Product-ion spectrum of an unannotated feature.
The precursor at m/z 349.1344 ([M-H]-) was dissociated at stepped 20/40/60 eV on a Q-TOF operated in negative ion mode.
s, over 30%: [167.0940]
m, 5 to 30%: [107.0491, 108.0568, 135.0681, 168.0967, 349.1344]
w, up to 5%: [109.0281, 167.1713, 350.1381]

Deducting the [M-H]- adduct from the precursor gives 349.1344 + 1.0073 = 350.1417 Da.
Accurate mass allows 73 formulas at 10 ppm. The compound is C16H22N4O3S (+1.2 ppm, 8 rings plus double bonds).
Fragment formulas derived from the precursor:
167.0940 C7H11N4O-, loss of C9H10O2S
135.0681 C6H7N4-, loss of C10H14O3S
108.0568 C5H6N3-, loss of C11H15NO3S
Portions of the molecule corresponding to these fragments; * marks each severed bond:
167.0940 *N1CC(OC)C(c2c[nH]nn2)C1
135.0681 *C1CN(*)CC1c1c[nH]nn1
Structure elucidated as COC1CN(S(=O)(=O)Cc2c(C)cccc2C)CC1c1c[nH]nn1; its formula is C16H22N4O3S.
